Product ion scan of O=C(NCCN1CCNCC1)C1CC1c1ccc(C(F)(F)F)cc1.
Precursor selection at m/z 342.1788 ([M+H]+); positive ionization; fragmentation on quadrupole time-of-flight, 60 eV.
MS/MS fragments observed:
|m/z|интенсивность|
|:-:|:-:|
|116.0630|27|
|127.0552|64|
|144.0580|41|
|145.0458|25|
|165.0520|100|
|185.0582|28|
|193.0470|51|
|195.0423|44|
Collision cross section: 187.5
